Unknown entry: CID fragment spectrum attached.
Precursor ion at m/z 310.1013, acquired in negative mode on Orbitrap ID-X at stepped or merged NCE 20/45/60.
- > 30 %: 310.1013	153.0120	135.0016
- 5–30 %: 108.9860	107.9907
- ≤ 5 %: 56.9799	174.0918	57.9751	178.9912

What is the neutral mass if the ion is [M-H]-? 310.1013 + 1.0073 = 311.1086 Da.
Neutral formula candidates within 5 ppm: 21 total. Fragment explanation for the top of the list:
C16H19ClFNO2 -0.8 ppm, 88%
C17H17N3OS -2.1 ppm, 98%
C13H20ClF2NO3 -4.5 ppm, 88%
Since C17H17N3OS explains more fragment intensity than any rival, it was chosen (-2.1 ppm, RDBE 11).
Observed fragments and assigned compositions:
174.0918 C11H12NO-, loss of C6H4N2S
135.0016 C6H3N2S-, loss of C11H13NO
Putative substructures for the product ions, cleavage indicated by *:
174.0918 *C(=O)Nc1ccccc1C(C)CC
135.0016 *c1ccc2nsnc2c1
The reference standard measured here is N-[2-(butan-2-yl)phenyl]-2,1,3-benzothiadiazole-5-carboxamide, C17H17N3OS, CCC(C)c1ccccc1NC(=O)c1ccc2nsnc2c1.
